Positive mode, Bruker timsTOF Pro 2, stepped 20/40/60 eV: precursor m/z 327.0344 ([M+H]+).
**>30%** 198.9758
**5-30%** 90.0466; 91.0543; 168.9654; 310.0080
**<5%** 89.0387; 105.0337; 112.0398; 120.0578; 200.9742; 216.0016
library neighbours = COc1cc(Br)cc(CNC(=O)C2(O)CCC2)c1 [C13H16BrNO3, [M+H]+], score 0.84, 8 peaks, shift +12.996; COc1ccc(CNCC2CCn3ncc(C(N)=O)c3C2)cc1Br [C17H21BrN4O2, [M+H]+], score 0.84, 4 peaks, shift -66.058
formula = C13H15BrN2O3
precursor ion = C13H16BrN2O3+
fragments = 310.0080 C13H13BrNO3+, 198.9758 C8H8BrO+, 168.9654 C7H6Br+, 91.0543 C7H7+, 90.0466 C7H6+
diagnostic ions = 91.0543 = benzyl/tropylium
smiles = COc1cc(Br)cc(CNC(=O)C2CC2C(N)=O)c1
